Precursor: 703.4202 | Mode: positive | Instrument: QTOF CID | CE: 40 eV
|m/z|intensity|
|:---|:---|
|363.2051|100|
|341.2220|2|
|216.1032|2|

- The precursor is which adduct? [2M+Na]+
- Assigned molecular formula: C21H28N2O2
- Enter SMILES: CC(=O)N1CCc2ccccc2C1CC(=O)N(C1CCCC1)C1CC1
